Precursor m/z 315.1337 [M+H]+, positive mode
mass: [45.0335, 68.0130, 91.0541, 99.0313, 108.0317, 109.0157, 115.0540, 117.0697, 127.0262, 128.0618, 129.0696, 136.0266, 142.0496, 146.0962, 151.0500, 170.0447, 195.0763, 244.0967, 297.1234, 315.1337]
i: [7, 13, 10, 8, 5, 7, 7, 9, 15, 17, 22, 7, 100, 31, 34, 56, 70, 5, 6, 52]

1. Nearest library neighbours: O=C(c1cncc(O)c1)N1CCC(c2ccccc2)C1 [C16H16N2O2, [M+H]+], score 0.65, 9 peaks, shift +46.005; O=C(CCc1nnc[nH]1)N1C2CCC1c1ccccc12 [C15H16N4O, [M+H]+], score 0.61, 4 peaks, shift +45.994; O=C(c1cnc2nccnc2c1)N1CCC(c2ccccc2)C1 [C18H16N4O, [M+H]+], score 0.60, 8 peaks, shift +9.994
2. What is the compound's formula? C17H18N2O4
3. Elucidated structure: COc1c[nH]c(C(=O)N2CCOC(c3ccccc3)C2)cc1=O
4. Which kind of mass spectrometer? Orbitrap ID-X, MSn scans merged into one pseudo-MS2
5. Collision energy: merged NCE 20/30/40/60
